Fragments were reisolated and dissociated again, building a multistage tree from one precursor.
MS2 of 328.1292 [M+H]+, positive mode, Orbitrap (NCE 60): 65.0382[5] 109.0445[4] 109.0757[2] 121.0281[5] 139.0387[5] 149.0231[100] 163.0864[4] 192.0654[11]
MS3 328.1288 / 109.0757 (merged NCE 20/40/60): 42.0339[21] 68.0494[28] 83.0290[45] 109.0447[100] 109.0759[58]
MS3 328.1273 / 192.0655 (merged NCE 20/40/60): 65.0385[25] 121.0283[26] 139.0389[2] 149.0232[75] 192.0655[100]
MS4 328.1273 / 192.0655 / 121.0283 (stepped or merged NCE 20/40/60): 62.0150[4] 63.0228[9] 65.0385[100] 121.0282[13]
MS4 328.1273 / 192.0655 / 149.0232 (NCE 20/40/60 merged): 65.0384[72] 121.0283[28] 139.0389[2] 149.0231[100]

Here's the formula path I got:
C17H18N3O4+, minus C11H9NO4 gives C6H9N2+
C17H18N3O4+, minus C7H8N2O gives C10H10NO3+, minus C3H5NO gives C7H5O2+
C17H18N3O4+, minus C7H8N2O gives C10H10NO3+, minus C2H5N gives C8H5O3+
Proposed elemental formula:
C17H17N3O4
Propose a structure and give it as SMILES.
c1cc(C(=O)NCCn2nc(C3CC3)ccc2=O)cc2c1OCO2
